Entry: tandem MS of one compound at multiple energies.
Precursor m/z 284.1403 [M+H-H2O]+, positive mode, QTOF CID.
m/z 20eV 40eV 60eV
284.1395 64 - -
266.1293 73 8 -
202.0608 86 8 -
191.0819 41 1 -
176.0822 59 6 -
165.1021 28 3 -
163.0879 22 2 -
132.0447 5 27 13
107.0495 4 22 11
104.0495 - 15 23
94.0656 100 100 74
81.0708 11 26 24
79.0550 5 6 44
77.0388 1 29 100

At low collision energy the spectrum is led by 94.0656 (C6H8N+); at high energy, 77.0388 (C6H5+) takes over.
fragments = 266.1293 C16H16N3O+; 202.0608 C10H8N3O2+; 191.0819 C10H11N2O2+; 176.0822 C9H10N3O+; 165.1021 C9H13N2O+; 163.0879 C9H11N2O+; 132.0447 C8H6NO+; 104.0495 C7H6N+
formula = C16H19N3O3
smiles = O=C(Cc1noc(CC2(O)CCCC2)n1)Nc1ccccc1
